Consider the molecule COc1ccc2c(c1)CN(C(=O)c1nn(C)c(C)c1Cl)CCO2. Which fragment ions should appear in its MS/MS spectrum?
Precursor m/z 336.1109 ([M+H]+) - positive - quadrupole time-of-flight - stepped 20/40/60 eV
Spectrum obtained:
87.9951/2|120.0565/2|121.0635/2|156.0328/70|157.0167/44|200.0592/100|336.1119/6
